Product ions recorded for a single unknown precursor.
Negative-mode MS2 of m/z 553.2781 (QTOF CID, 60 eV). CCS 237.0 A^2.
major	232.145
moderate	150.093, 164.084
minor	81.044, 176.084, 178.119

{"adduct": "[2M-H]-", "formula": "C14H19N3O3", "smiles": "c1cnn(C)c1C(NC(=O)C1CCC=CCC1)C(=O)O", "name": "2-[(cyclohept-4-en-1-yl)formamido]-2-(1-methyl-1H-pyrazol-5-yl)acetic acid"}
